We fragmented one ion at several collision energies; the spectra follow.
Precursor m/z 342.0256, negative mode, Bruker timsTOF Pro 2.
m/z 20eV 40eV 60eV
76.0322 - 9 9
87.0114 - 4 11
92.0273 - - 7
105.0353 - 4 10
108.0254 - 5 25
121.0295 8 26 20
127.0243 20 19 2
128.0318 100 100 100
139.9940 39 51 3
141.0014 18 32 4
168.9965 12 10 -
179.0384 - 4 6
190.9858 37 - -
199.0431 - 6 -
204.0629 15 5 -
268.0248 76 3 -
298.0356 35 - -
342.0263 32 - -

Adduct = [M-H]-
Formula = C14H11F2NO5S
Smiles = COc1ccc(S(=O)(=O)Nc2cc(F)ccc2F)cc1C(=O)O
